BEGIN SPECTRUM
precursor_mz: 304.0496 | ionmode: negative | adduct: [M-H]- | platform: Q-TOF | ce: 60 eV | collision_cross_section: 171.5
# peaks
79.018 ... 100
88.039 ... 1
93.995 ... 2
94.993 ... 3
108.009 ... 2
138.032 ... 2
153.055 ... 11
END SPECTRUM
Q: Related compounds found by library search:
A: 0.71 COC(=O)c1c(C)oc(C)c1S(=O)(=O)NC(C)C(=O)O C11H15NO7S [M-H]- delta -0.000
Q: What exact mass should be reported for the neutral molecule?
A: 305.0569
Q: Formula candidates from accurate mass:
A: C11H15NO7S (-0.2 ppm), C11H19Cl2F2NS (-4.8 ppm), C7H8F5N5O3 (+7.0 ppm), C9H14F3NO5S (+7.9 ppm); 61 CHNOPSFCl formulas within 10 ppm
Q: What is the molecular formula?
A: C11H15NO7S
Q: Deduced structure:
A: C(C(=O)O)N(C)S(=O)(=O)c1c(C)oc(C)c1C(=O)OC
